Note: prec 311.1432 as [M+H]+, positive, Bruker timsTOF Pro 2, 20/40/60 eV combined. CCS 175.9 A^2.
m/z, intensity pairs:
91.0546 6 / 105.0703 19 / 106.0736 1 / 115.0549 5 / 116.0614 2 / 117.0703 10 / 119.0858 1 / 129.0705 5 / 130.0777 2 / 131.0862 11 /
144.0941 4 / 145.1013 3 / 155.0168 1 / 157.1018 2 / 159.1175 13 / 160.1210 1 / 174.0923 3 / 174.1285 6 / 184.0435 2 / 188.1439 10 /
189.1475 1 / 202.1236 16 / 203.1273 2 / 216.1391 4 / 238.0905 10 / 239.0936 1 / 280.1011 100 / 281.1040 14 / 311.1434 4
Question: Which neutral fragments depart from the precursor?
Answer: CH5N (methylamine) to 280.1011
Question: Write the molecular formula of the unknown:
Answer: C15H22N2O3S
Question: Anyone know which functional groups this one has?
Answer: amide; sulfonamide; benzene ring; piperidine
Question: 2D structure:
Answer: C(=O)(CS(=O)(=O)NC)N1CCC(c2ccccc2C)CC1
Question: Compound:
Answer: N-methyl-2-[4-(2-methylphenyl)piperidin-1-yl]-2-oxoethane-1-sulfonamide
